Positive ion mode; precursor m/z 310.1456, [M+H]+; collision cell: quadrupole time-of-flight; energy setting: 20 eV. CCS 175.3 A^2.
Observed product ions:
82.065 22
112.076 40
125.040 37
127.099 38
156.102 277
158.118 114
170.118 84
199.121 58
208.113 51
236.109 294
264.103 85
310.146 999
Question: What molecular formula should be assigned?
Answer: C16H20FNO4
Question: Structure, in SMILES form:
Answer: CCOC(=O)C1CCN(C(=O)COc2ccc(F)cc2)CC1
